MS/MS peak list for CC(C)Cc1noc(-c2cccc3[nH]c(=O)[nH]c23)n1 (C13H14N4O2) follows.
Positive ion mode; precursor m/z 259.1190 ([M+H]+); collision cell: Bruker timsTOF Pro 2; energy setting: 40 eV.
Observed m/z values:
mz_array = [78.0328,99.0908,105.0449,133.0403,160.0506,161.0344,162.0322];
intensity_array = [0.06,0.10,1.00,0.63,0.02,0.71,0.02];
assignment = ["","C5H11N2+","C6H5N2+","C7H5N2O+","","",""]
Ion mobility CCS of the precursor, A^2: 157.2
